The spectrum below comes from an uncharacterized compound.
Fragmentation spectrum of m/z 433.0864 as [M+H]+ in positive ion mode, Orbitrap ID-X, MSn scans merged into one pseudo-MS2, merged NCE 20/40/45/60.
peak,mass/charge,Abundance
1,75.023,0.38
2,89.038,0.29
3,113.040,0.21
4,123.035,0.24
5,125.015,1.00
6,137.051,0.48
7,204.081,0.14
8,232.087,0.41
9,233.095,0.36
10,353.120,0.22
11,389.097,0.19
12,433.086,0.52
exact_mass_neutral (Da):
432.0789
Precursor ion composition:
C23H15ClFN4O2+
Which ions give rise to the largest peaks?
389.097 C22H15ClFN4+; 353.120 C22H14FN4+; 125.015 C7H6Cl+; 89.038 C7H5+; 75.023 C6H3+
Formula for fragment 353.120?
C22H14FN4+
If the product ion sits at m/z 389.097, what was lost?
CO2
Diagnostic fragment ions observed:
125.015 = chlorobenzyl
Predicted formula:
C23H14ClFN4O2
What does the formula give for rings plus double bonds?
18
Functional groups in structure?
ketone, benzene ring, pyrimidine, aryl fluoride, aryl chloride
Top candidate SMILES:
O=C(Cn1c(=O)n2nc(-c3cccc(F)c3)nc2c2ccccc21)c1cccc(Cl)c1
